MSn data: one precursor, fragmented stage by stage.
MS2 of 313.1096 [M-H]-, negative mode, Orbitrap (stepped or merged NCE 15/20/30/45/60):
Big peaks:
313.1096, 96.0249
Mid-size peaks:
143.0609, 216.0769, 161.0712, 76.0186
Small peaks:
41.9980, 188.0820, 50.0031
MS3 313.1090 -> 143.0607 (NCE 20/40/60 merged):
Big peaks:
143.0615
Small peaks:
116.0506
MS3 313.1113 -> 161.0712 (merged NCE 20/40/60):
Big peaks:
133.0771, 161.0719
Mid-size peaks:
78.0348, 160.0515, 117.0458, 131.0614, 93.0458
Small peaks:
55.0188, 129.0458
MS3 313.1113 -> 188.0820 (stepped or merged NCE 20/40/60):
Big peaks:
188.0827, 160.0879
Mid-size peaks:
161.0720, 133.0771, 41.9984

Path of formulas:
C16H14FN4O2- -(C7H7FN2O2)-> C9H7N2-
C16H14FN4O2- -(C7H5FN2O)-> C9H9N2O-
C16H14FN4O2- -(C6H4FNO)-> C10H10N3O-
Predicted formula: C16H15FN4O2. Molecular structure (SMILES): c1ncc(CNC(=O)c2cncc(F)c2)cc1N1CCCC1=O.
